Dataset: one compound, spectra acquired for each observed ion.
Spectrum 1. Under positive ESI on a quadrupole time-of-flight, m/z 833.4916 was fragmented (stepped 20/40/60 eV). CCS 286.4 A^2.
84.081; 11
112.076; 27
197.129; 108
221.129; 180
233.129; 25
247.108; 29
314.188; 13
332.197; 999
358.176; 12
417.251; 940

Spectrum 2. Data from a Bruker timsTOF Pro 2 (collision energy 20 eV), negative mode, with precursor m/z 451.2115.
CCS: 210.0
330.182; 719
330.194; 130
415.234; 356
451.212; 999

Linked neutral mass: 416.2422 from 833.4916 as [2M+H]+, 416.2421 from 451.2115 as [M+Cl]-
Candidate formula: C22H32N4O4. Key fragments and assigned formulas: from the [2M+H]+ precursor, 332.197 C18H26N3O3+, 221.129 C12H17N2O2+, 197.129 C10H17N2O2+. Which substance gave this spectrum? N3-{3-[2-oxo-2-(pyrrolidin-1-yl)ethoxy]phenyl}-N1-(propan-2-yl)piperidine-1,3-dicarboxamide. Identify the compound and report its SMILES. CC(C)NC(=O)N1CCCC(C(=O)Nc2cccc(OCC(=O)N3CCCC3)c2)C1.
